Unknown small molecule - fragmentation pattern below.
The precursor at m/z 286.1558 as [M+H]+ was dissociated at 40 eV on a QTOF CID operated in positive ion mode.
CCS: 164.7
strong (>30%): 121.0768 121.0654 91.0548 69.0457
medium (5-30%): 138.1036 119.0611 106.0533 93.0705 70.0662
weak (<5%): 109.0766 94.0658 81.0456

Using [M+H]+, the arithmetic 286.1558 - 1.0073 gives 285.1485 Da for M.
10 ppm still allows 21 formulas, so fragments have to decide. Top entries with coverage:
C13H20FN3O3 -1.2 ppm, 83%
C16H19N3O2 +2.8 ppm, 83%
C9H16FN9O +8.2 ppm, 83%
C13H23N3O2S -9.0 ppm, 83%
Fragment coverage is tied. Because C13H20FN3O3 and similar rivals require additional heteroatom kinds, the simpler C16H19N3O2 is chosen (+2.8 ppm; RDBE 9).
Major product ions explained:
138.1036 C7H12N3+, loss of C9H8O2
121.0768 C7H9N2+, loss of C9H11NO2
121.0654 C8H9O+, loss of C8H11N3O
119.0611 C7H7N2+, loss of C9H13NO2
106.0533 C6H6N2+, loss of C10H14NO2
93.0705 C7H9+, loss of C9H11N3O2
91.0548 C7H7+, loss of C9H13N3O2; benzyl/tropylium
70.0662 C4H8N+, loss of C12H12N2O2; pyrrolinium (proline/pyrrolidine immonium)
69.0457 C3H5N2+, loss of C13H15NO2
Taken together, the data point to COc1ccccc1CC(=O)N1CCCC1c1ncc[nH]1 (C16H19N3O2).
